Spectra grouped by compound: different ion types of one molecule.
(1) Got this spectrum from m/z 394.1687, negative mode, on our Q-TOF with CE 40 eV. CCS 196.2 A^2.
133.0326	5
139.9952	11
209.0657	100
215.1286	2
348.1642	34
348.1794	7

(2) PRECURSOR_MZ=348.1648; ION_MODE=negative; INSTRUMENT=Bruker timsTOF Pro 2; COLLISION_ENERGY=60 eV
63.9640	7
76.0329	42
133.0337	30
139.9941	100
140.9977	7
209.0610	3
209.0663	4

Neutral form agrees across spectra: 349.1705 from 394.1687 as [M+HCOO]-, 349.1721 from 348.1648 as [M-H]-.
1. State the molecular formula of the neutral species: C19H27NO3S
2. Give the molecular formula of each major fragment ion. from the [M+HCOO]- precursor, 348.1642 C19H26NO3S-; 209.0657 C11H13O2S-; 139.9952 C6H4O2S-; 133.0326 C5H9O2S-
3. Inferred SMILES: CC1(NC(=O)c2ccc(S(=O)(=O)C3CCCC3)cc2)CCCCC1
